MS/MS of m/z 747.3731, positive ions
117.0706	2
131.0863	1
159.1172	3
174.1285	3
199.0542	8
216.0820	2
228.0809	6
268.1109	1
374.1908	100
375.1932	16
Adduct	[2M+H]+
Formula	C20H27N3O2S
Groups	sulfonamide, benzene ring, pyrrolidine, imidazole
Name	3-(4-ethylphenyl)-1-({5-methyl-5H,6H,7H,8H-imidazo[1,2-a]pyridin-2-yl}sulfonyl)pyrrolidine
Smiles	CCc1ccc(C2CCN(S(=O)(=O)c3cn4c(n3)CCCC4C)C2)cc1
Instrument	Bruker timsTOF Pro 2
Collision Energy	60 eV
Ccs	270.4
